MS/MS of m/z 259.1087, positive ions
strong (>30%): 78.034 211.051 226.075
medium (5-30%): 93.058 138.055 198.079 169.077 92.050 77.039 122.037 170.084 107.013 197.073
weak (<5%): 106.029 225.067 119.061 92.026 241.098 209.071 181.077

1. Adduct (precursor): [M+H]+
2. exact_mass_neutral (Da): 258.1004
3. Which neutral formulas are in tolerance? C14H14N2O3 (+3.8 ppm), C11H18ClF3O (+6.2 ppm), C8H15N6O2P (+7.8 ppm), C7H11FN8O2 (+9.8 ppm); 25 CHNOPSFCl formulas within 10 ppm
4. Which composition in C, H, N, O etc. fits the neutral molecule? C14H14N2O3
5. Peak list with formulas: 226.075 C13H10N2O2+; 211.051 C12H7N2O2+; 78.034 C5H4N+
6. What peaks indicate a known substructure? 77.039 = phenyl
7. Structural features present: amide, methoxy, benzene ring, pyridine
8. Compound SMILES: O(C)c1ccc(OC)cc1NC(=O)c1ccccn1
9. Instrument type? Bruker timsTOF Pro 2
10. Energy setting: 40 eV
11. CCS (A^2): 158.1
